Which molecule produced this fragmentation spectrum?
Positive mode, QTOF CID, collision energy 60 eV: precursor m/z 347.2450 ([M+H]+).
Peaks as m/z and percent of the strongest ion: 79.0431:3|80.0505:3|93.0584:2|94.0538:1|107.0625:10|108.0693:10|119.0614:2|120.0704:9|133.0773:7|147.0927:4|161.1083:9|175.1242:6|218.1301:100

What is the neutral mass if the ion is [M+H]+? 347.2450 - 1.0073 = 346.2377 Da.
Within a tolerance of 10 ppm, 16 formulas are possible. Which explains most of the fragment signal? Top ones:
C17H35N2O3P -2.3 ppm, 83%
C19H30N4O2 +2.4 ppm, 100%
C12H27FN10O +6.9 ppm, 83%
C17H29F3N4 +9.5 ppm, 83%
Looks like C19H30N4O2 is the answer: fragments fit, +2.4 ppm, RDBE 7.
Sub-formulas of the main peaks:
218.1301 C12H16N3O+, loss of C7H15NO
161.1083 C10H13N2+, loss of C9H18N2O2
120.0704 C7H8N2+, loss of C12H23N2O2
108.0693 C6H8N2+, loss of C13H23N2O2
107.0625 C6H7N2+, loss of C13H24N2O2
On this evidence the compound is 2-ethyl-2-methyl-N-{[1-(pyridin-4-yl)piperidin-4-yl]methyl}morpholine-4-carboxamide (C19H30N4O2), SMILES CCC1(C)CN(C(=O)NCC2CCN(c3ccncc3)CC2)CCO1.
